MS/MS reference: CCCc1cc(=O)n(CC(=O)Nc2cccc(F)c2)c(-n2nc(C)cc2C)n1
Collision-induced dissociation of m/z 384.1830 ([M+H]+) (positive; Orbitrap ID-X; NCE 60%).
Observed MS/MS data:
strong (>30%): 97.076 [C5H9N2+] 109.076 [C6H9N2+] 233.140 [C12H17N4O+] 137.071 [C7H9N2O+] 124.055 [C7H7FN+]
medium (5-30%): 245.140 [C13H17N4O+] 148.087 [C8H10N3+]
weak (<5%): 97.044 [C6H6F+] 122.040 [C7H5FN+] 215.061 79.054 [C6H7+] 121.076 [C7H9N2+]
